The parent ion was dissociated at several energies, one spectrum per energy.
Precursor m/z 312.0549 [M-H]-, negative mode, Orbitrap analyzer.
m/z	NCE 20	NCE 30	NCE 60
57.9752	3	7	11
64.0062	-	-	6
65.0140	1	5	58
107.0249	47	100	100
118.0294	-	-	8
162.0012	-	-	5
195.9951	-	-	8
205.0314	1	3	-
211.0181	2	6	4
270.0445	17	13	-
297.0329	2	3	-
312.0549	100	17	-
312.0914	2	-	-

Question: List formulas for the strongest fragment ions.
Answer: 270.0445 C12H8N5OS-
Question: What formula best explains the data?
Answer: C14H11N5O2S
Question: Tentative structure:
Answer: COc1ccc(-c2nnc3sc(-c4cnoc4C)nn23)cc1
Question: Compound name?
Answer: methyl 4-[6-(5-methyl-4-isoxazolyl)[1,2,4]triazolo[3,4-b][1,3,4]thiadiazol-3-yl]phenyl ether
